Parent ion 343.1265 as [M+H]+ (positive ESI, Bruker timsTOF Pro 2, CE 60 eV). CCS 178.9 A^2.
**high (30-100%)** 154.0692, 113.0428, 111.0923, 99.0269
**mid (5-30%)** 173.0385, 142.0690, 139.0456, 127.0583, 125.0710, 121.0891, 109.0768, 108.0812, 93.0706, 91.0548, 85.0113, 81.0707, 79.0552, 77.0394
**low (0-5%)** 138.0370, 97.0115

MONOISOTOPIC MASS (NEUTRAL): 342.1184
Q: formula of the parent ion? C14H23N4O2S2+
Which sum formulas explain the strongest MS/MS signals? 154.0692 C8H12NS+; 139.0456 C7H9NS+; 111.0923 C6H11N2+
The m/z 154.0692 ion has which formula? C8H12NS+
Seeing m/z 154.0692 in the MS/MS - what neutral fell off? C6H11N3O2S
Chemical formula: C14H22N4O2S2
Double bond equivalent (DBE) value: 6
Can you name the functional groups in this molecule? sulfonamide; pyrazole; thiazole
Candidate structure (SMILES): Cc1nn(C)c(C)c1S(=O)(=O)NCc1nc(C(C)(C)C)cs1
